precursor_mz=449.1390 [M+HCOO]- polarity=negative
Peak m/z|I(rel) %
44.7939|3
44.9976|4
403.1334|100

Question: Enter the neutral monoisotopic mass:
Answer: 404.1406
Question: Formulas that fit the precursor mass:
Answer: C20H24N2O5S (+0.5 ppm), C25H21FO4 (-3.9 ppm), C13H27ClFN4O5P (+4.0 ppm); 81 CHNOPSFCl formulas within 5 ppm
Question: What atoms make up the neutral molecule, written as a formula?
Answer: C20H24N2O5S
Question: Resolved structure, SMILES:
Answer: COc1ccc(CC(=O)Nc2cc(N3CCCS3(=O)=O)ccc2C)cc1OC
Question: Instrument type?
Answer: Orbitrap ID-X
Question: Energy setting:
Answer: 15% (normalized)
